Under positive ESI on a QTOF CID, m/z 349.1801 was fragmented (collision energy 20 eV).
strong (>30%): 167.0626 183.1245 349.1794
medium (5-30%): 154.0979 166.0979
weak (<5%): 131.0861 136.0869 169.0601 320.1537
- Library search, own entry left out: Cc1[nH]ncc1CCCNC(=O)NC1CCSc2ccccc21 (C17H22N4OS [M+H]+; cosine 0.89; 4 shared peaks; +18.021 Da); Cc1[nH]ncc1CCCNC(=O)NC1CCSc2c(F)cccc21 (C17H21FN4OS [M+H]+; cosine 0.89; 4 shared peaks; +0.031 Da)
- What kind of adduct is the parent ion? [M+H]+
- Which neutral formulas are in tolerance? C13H22F2N6O3 (+1.9 ppm), C10H27Cl2FN8 (+2.4 ppm), C18H25ClN4O (+3.3 ppm), C16H21FN6O2 (+5.2 ppm), C13H27F3N2O3S (+9.7 ppm); 51 CHNOPSFCl formulas within 10 ppm
- Empirical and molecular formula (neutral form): C18H25ClN4O
- Neutral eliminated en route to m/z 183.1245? C10H11Cl
- Total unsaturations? 8
- Annotated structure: Cc1nnc(C2OCCC2CNC(C)c2cc(C)c(C)cc2Cl)[nH]1
